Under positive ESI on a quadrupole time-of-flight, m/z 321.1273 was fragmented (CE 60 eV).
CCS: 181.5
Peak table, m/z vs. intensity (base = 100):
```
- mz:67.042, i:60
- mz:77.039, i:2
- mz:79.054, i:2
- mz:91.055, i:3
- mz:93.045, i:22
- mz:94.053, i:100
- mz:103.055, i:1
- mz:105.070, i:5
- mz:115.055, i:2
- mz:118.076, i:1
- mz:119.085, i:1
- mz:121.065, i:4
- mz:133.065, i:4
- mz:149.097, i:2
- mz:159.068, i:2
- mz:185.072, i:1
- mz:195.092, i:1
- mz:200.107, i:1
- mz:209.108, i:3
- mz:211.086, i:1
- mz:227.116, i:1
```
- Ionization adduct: [M+H]+
- Anyone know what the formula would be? C16H20N2O3S
- Deduced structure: COc1ccc(S(=O)(=O)Nc2cccnc2)cc1C(C)(C)C
